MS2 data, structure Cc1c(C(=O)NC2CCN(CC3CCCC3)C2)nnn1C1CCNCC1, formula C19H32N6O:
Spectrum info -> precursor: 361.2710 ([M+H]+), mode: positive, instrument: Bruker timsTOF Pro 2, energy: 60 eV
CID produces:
68.0505:113 70.0654:545 80.0493:45 82.0657:259 83.0603:63 83.0857:285 84.0812:999 96.0800:63 108.0813:58 111.0554:55 112.1127:181 113.0711:112 124.0756:81 136.0765:178 152.1434:99 195.1497:149
